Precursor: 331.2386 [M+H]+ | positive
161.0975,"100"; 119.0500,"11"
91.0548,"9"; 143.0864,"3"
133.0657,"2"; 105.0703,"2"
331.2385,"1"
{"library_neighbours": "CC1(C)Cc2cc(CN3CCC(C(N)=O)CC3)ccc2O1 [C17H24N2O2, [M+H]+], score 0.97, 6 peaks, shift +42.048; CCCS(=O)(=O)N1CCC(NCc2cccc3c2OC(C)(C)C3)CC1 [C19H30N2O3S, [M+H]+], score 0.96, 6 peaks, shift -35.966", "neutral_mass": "330.2307", "formula": "C20H30N2O2", "precursor_ion": "C20H31N2O2+", "diagnostic_ions": "91.0548 = benzyl/tropylium", "smiles": "CCCC(=O)NC1CCCN(Cc2ccc3c(c2)CC(C)(C)O3)C1", "instrument": "Bruker timsTOF Pro 2", "collision_energy": "20/40/60 eV combined", "ccs": "192.9"}
